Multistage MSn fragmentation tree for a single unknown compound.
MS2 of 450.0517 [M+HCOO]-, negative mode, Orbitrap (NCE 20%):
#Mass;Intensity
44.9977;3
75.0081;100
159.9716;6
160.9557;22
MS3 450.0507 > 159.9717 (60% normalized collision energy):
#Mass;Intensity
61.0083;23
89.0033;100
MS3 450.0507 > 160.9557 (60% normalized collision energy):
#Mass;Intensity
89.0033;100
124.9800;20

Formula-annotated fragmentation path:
C21H18Cl2NO6- -(C15H15NO5)-> C6H3Cl2O-
Provide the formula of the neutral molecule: C20H17Cl2NO4
Proposed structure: O=C(COc1ccc(Cl)cc1Cl)NCC(O)c1ccc(-c2ccco2)cc1
